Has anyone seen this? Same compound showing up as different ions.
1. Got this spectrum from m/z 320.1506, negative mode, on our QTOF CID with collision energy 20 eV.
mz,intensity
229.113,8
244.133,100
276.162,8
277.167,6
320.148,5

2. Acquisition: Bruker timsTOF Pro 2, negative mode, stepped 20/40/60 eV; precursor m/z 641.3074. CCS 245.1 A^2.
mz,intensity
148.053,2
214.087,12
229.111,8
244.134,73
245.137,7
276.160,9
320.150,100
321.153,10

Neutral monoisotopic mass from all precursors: 321.1579 from 320.1506 as [M-H]-; 321.1573 from 641.3074 as [2M-H]-.
Identify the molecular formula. C17H23NO5
Note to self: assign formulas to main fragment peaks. from the [M-H]- precursor, 276.162 C16H22NO3-; 244.133 C15H18NO2-
Q: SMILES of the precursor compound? COc1c(C)cc(C(=O)N2CC(OC)CC2CC(=O)O)cc1C
Putative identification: 2-[4-methoxy-1-(4-methoxy-3,5-dimethylbenzoyl)pyrrolidin-2-yl]acetic acid
